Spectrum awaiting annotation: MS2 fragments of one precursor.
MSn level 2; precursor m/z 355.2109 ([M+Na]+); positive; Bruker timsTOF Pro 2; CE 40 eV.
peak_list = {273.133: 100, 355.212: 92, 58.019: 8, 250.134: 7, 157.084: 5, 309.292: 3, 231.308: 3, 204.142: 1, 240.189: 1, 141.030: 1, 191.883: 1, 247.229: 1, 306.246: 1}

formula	C18H28N4O2
smiles	CCC1(CC)CNC(=O)C1NC(=O)c1ccn(C2CCCCC2)n1
